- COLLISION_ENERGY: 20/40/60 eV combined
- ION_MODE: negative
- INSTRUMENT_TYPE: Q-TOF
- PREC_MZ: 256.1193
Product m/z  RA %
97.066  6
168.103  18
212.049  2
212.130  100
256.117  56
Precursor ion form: [M-H]-
Neutral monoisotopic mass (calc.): 257.1263
Main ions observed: 212.130 C11H18NO3-, 168.103 C9H14NO2-, 97.066 C6H9O-
What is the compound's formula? C12H19NO5
How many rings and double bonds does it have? 4
Structure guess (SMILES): O=C(O)CC1CCCCN1C(=O)C1COCCO1
